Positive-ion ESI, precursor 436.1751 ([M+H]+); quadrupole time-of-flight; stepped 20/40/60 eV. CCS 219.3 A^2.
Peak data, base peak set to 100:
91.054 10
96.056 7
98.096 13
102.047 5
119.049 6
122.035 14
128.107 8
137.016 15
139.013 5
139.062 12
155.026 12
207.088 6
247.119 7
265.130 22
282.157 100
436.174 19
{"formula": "C20H26ClN5O4", "smiles": "O1C(C)CN(C(=O)Cn2cc(NC(=O)NC(CO)c3ccc(Cl)cc3)cn2)CC1C"}
